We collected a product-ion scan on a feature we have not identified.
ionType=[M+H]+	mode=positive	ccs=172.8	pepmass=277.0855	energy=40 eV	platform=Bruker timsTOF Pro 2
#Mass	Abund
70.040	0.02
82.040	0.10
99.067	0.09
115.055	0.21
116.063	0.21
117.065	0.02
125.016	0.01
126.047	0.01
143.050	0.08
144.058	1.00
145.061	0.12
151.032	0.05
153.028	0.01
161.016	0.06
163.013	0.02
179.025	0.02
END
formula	C13H13ClN4O
smiles	O=C(NCc1nnc[nH]1)C1CC1c1ccc(Cl)cc1
name	2-(4-chlorophenyl)-N-[(4H-1,2,4-triazol-3-yl)methyl]cyclopropane-1-carboxamide
